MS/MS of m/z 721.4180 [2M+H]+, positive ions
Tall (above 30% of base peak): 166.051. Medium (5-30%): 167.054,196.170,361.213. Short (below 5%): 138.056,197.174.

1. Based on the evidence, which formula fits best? C20H28N2O4
2. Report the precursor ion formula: C40H57N4O8+
3. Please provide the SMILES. Cc1cc(O)cc(=O)n1CC(=O)N1CC(C)(C)OC2(CC3CCC2C3)C1
4. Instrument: Bruker timsTOF Pro 2
5. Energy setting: 40 eV
6. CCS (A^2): 272.9
